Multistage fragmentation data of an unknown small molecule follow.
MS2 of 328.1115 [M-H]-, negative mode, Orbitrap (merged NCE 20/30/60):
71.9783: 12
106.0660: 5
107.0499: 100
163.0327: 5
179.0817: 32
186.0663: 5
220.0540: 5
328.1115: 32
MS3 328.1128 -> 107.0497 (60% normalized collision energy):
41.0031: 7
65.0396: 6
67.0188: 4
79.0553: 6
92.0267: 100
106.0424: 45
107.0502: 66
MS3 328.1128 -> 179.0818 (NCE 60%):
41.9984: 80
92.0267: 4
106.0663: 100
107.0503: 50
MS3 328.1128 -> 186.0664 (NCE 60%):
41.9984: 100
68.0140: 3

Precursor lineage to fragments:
C17H18N3O2S- -(C10H11N3OS)-> C7H7O-
C17H18N3O2S- -(C8H7NS)-> C9H11N2O2-
From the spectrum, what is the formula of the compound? C17H19N3O2S. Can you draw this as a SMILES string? Cc1cccc(OCC(=O)NNC(=S)NCc2ccccc2)c1.
